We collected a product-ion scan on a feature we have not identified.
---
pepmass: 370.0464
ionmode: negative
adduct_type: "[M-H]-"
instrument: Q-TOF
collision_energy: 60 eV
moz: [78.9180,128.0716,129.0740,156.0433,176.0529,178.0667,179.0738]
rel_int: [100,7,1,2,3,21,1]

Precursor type [M-H]-; M(neutral) = 370.0464 + 1.0073 = 371.0537 Da.
Allowing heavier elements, C16H19BrFNO3 fits at +1.2 ppm (RDBE 7).
Taking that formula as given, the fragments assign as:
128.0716 C6H10NO2-, loss of C10H8BrFO
78.9180 Br-, loss of C16H18FNO3; bromide
Assign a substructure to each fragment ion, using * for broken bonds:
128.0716 *N1CCCC(C(=O)O)C1
In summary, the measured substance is CC(Cc1ccc(F)c(Br)c1)C(=O)N1CCCC(C(=O)O)C1, of composition C16H19BrFNO3.
